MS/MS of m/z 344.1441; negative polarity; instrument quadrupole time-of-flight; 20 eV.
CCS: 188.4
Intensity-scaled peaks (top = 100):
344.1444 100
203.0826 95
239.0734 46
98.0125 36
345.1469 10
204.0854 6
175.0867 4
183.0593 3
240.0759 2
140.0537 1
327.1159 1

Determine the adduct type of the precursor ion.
[M-H]-
Exact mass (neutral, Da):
345.1511
Deduce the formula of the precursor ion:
C18H22N3O2S-
Can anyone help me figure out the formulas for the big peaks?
239.0734 C10H13N3O2S-, 203.0826 C11H11N2O2-, 183.0593 C8H11N2OS-, 175.0867 C10H11N2O-, 98.0125 C3H2N2O2-
How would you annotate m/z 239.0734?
C10H13N3O2S-
What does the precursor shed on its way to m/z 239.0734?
C8H9
MolecularFormula:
C18H23N3O2S
What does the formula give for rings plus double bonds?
9
Key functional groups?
amide; benzene ring; thiazole
Annotation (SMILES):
CCCc1nc(C)c(C(=O)NC(C(N)=O)C(C)c2ccccc2)s1
